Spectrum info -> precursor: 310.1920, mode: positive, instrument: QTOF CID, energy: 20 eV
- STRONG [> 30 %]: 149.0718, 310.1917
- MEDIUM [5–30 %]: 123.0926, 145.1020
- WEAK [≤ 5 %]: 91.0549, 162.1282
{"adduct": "[M+H]+", "candidate_formulas": "C16H24FN3O2 (-1.7 ppm), C19H23N3O (+2.0 ppm), C18H28ClNO (-3.9 ppm), C15H29ClFNO2 (-7.6 ppm); 16 CHNOPSFCl formulas within 10 ppm", "formula": "C19H23N3O", "fragments": "149.0718 C8H9N2O+; 145.1020 C11H13+; 123.0926 C7H11N2+", "smiles": "Cc1ccc(NC(=O)NC(Cc2ccccc2)C2CC2)c(C)n1"}
